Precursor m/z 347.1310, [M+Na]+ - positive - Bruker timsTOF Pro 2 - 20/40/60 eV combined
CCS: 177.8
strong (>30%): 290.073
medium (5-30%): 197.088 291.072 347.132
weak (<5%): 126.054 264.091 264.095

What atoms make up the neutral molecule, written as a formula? C12H19F3N4O3
Please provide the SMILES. CN(C)C(=O)CN(CC(=O)NC(=O)NC1CC1)CC(F)(F)F
